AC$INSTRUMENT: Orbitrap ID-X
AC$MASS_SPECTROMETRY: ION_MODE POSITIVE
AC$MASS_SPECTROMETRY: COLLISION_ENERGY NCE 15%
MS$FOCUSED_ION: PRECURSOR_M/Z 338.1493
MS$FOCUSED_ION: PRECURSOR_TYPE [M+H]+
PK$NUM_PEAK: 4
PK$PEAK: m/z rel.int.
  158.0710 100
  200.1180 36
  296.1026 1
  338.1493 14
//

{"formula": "C19H19N3O3", "class": "Organooxygen compounds / Carbonyl compounds", "groups": "aldehyde; phenol; benzene ring; pyridine; pyrazole", "smiles": "c1cnc(-c2ccnn2C(C)C)c(COc2cccc(O)c2C=O)c1", "name": "Voxelotor"}
